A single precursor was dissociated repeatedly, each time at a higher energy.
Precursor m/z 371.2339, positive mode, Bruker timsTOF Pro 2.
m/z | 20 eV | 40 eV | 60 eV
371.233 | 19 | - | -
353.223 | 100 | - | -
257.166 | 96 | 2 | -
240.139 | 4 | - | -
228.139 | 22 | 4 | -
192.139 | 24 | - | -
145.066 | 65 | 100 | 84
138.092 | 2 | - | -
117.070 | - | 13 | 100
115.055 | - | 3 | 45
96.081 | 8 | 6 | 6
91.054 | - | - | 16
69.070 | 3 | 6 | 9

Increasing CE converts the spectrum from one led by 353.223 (C22H29N2O2+) to one led by 117.070 (C9H9+).
- Precursor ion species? [M+H]+
- Main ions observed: 353.223 C22H29N2O2+; 257.166 C16H21N2O+; 228.139 C15H18NO+; 192.139 C12H18NO+; 145.066 C10H9O+; 117.070 C9H9+; 115.055 C9H7+; 91.054 C7H7+
- What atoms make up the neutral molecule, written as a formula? C22H30N2O3
- SMILES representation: C=CC(C)(C)C(=O)N1CCC(O)(CNC(=O)c2cccc3c2CCC3)CC1
